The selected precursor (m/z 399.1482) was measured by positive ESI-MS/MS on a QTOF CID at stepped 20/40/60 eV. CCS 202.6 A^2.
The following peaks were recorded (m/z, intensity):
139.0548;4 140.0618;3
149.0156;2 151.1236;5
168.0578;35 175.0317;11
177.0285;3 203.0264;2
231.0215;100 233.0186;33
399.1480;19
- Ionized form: [M+H]+
- Formula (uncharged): C22H23ClN2O3
- Which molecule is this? 1-{1-[4-(3-chlorophenoxy)benzoyl]piperidin-4-yl}pyrrolidin-2-one
- Best-matching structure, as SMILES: c1c(Cl)cccc1Oc1ccc(C(=O)N2CCC(N3CCCC3=O)CC2)cc1
